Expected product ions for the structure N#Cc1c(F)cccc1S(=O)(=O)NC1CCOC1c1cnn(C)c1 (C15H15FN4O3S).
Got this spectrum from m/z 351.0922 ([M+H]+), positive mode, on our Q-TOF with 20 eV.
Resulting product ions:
Peak m/z: 351.093 321.083 269.040 251.030 224.018 201.014 167.106 151.088 99.056 84.046 83.062
norm. int.: 1.00 0.06 0.42 0.17 0.03 0.02 0.20 0.04 0.03 0.13 0.09
assignment: [C15H16FN4O3S+] [C14H14FN4O2S+] [C11H10FN2O3S+] [C11H8FN2O2S+] [C10H7FNO2S+] - - - - [C4H6NO+] [C4H7N2+]
Collision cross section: 173.2
